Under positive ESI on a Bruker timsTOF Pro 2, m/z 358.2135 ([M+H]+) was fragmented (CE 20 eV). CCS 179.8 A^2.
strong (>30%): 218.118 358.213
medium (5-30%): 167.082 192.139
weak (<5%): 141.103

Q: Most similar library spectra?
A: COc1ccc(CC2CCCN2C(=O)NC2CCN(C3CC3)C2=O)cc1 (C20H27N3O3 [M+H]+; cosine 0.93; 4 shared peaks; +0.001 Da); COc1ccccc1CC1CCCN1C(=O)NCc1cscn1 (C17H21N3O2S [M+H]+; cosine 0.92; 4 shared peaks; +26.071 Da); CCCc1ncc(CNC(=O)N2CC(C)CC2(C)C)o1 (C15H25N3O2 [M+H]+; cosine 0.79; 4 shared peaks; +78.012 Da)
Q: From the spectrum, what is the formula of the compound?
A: C20H27N3O3
Q: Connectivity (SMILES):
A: COc1cccc(CC2CCCN2C(=O)NC2CCN(C3CC3)C2=O)c1
